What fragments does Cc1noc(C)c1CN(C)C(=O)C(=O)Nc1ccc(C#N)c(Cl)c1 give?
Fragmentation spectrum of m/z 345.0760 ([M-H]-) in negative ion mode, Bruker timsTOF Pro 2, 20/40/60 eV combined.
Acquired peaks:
[96.046[6](C5H6NO-) 98.061[3](C5H8NO-) 113.015[3](C7HN2-) 115.030[18](C7H3N2-) 139.088[2](C7H11N2O-) 141.010[4](C8HN2O-) 151.007[100](C7H4ClN2-) 165.023[10](C8H6ClN2-) 176.986[17](C8H2ClN2O-) 236.024[33](C10H7ClN3O2-) 345.076[94](C16H14ClN4O3-)]
